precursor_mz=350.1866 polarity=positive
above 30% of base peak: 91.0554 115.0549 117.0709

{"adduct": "[M+H]+", "neutral_mass": "349.1790", "formula": "C21H23N3O2", "fragments": "117.0709 C9H9+, 115.0549 C9H7+, 91.0554 C7H7+", "smiles": "O=C(NC1CCN(C(=O)C2(c3ccccc3)CC2)CC1)c1cccnc1", "instrument": "Bruker timsTOF Pro 2", "collision_energy": "60 eV", "ccs": "179.6"}
